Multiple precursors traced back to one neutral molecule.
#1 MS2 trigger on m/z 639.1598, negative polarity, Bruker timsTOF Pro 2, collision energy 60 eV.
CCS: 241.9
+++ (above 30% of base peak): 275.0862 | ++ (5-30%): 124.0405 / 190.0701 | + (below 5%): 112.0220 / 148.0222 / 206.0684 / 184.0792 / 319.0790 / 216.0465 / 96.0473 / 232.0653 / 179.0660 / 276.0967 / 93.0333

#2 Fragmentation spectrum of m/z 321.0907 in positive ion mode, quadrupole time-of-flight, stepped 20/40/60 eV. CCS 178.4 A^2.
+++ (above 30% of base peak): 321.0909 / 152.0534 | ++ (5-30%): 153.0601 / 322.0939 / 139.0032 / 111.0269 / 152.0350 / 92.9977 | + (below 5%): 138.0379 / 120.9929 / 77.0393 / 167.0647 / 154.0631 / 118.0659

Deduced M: 320.0835 from 639.1598 as [2M-H]-, 320.0834 from 321.0907 as [M+H]+.
FORMULA	C15H16N2O4S
FRAGMENTS	from the [M+H]+ precursor, 152.0534 C8H10NS+; 152.0350 C7H6NO3+; 139.0032 C6H3O4+; 111.0269 C6H7S+; 92.9977 C5HO2+
SMILES	Cc1nc2c(s1)C(N(C)C(=O)c1cc(C(=O)O)co1)CCC2
